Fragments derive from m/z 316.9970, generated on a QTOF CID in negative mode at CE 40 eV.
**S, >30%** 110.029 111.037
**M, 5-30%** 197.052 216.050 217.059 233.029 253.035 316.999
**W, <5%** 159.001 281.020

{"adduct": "[M-H]-", "precursor_ion": "C12H8ClF2N2O2S-", "fragments": "111.037 C5H4FN2-", "formula": "C12H9ClF2N2O2S", "groups": "aniline nitrogen; sulfonamide; benzene ring; pyridine; aryl fluoride; aryl chloride", "smiles": "Cc1cc(S(=O)(=O)Nc2ccncc2F)c(Cl)cc1F"}
